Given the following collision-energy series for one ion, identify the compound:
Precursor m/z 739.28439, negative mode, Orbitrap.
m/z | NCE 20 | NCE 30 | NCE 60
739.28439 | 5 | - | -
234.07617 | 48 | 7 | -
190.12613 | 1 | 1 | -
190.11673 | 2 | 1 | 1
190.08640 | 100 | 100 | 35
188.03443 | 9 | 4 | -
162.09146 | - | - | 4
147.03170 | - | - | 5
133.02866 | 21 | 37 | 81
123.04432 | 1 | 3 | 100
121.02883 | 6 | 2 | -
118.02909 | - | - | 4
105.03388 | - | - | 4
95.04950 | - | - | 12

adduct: [M-H]-
formula: C37H48N4O8S2
class: Carboxylic acids and derivatives / Amino acids, peptides, and analogues
smiles: CCCCC1(CCCC)CN(c2ccccc2)c2cc(SC)c(OCC(=O)NC(C(=O)NC(CC)C(=O)O)c3ccc(O)cc3)cc2S(=O)(=O)N1
name: Odevixibat
